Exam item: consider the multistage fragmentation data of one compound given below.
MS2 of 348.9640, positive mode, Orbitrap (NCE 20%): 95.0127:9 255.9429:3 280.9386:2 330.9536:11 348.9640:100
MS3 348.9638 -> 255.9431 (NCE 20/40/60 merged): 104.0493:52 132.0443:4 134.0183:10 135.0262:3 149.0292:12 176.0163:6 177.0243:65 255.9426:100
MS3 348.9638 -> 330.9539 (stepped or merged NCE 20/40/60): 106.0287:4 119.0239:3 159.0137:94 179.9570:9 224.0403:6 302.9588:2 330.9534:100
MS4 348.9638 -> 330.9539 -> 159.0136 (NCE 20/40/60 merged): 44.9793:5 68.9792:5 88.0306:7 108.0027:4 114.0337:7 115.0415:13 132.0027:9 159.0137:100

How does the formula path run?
C14H10BrN2O2S+ -(H2O)-> C14H8BrN2OS+ -(C5H3BrNO)-> C9H5NS+
ADDUCT	[M+H]+
FORMULA	C14H9BrN2O2S
NAME	N-[4-(4-bromophenyl)-1,3-thiazol-2-yl]-2-furamide
SMILES	O=C(Nc1nc(-c2ccc(Br)cc2)cs1)c1ccco1
